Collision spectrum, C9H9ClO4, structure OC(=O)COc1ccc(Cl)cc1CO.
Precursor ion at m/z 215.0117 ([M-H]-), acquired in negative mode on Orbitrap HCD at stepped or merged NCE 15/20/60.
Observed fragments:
157.0060 100
126.9954 40
154.9905 16
215.0114 10
75.0085 4
